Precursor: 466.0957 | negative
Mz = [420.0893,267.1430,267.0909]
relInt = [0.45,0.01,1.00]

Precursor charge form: [M+HCOO]-
Formula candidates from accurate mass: C18H20ClN5O3S (-0.1 ppm), C15H24Cl2F3N3OS (+1.4 ppm), C20H21Cl2N3O3 (+3.6 ppm); 109 CHNOPSFCl formulas within 5 ppm
Molecular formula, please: C18H20ClN5O3S
Neutral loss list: CH2O2 (formic acid from the adduct) to 420.0893
Known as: 1-[2-(2-{[(4-CHLOROPHENYL)CARBAMOYL]AMINO}-1,3-THIAZOL-4-YL)ACETYL]PIPERIDINE-4-CARBOXAMIDE
Tentative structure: n1c(CC(=O)N2CCC(C(N)=O)CC2)csc1NC(=O)Nc1ccc(Cl)cc1
MS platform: Orbitrap ID-X
Which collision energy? NCE 15%
